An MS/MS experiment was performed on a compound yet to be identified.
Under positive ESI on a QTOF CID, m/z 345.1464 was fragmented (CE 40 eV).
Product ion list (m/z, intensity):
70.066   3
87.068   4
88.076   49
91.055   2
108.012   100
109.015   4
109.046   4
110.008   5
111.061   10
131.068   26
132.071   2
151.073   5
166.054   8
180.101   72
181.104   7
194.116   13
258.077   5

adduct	[M+H]+
formula	C13H23F3N2O3S
smiles	O=S(=O)(CCNC1CCC(C(F)(F)F)CC1)N1CCOCC1
name	N-[2-(morpholine-4-sulfonyl)ethyl]-4-(trifluoromethyl)cyclohexan-1-amine
